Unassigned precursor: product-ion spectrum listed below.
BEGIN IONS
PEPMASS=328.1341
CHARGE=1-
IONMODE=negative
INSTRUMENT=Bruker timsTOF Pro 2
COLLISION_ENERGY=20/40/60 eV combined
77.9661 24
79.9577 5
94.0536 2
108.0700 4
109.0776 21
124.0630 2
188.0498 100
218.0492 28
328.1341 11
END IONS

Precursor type [M-H]-; M(neutral) = 328.1341 + 1.0073 = 329.1414 Da.
47 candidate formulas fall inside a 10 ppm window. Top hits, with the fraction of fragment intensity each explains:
C13H21FN5O2P -1.0 ppm, 97%
C14H23N3O4S +1.4 ppm, 100%
C11H24FN3O5S -2.1 ppm, 100%
C12H28NO5PS -3.7 ppm, 100%
Tie-break: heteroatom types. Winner C14H23N3O4S (+1.4 ppm, RDBE 5); runner-up C11H24FN3O5S needs more element kinds.
Formulas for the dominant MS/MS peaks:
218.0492 C8H12NO4S-, loss of C6H10N2
188.0498 C6H10N3O2S-, loss of C8H12O2
109.0776 C6H9N2-, loss of C8H13NO4S
108.0700 C6H8N2-, loss of C8H14NO4S
79.9577 O3S-, loss of C14H22N3O
77.9661 NO2S-, loss of C14H22N2O2
So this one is rac-(1R,2S)-2-[2-(propan-2-yl)-1H-imidazole-4-sulfonamido]cycloheptane-1-carboxylic acid, C14H23N3O4S, with SMILES CC(C)c1nc(S(=O)(=O)NC2CCCCCC2C(=O)O)c[nH]1.
